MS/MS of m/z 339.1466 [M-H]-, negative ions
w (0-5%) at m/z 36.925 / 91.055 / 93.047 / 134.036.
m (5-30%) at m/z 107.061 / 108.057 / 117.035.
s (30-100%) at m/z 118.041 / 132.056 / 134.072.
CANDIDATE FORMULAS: C18H20N4O3 (+1.0 ppm), C12H21N8O2P (+4.0 ppm), C11H17FN10O2 (+5.5 ppm), C11H25N4O6P (+8.0 ppm); 51 CHNOPSFCl formulas within 10 ppm
FORMULA: C18H20N4O3
PRECURSOR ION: C18H19N4O3-
SMILES: Cc1nccnc1N1CCN(C(=O)Cc2ccc(C(=O)O)cc2)CC1
INSTRUMENT: Bruker timsTOF Pro 2
COLLISION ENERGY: 60 eV
CCS: 190.9
